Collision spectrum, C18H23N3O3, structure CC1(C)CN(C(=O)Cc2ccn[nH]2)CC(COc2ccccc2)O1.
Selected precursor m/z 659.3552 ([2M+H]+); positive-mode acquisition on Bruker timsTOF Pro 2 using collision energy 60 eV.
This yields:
(84.082,74) <C5H10N+>|(110.096,59) <C7H12N+>|(133.064,181) <C9H9O+>|(222.150,584) <C13H20NO2+>|(236.138,81) <C12H18N3O2+>|(258.122,126) <C14H16N3O2+>|(312.170,1000) <C18H22N3O2+>|(330.180,505) <C18H24N3O3+>
Ion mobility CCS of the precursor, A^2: 247.4
